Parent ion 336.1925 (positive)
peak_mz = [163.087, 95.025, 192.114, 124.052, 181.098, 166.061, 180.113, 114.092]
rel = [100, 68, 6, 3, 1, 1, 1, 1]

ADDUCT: [M+H]+
NEUTRAL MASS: 335.1845
FORMULA: C17H25N3O4
SMILES: O=C(O)CCN(C(=O)c1ccn(C2CCCC2)n1)C1CCOCC1
INSTRUMENT: Bruker timsTOF Pro 2
COLLISION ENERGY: 40 eV
CCS: 180.3
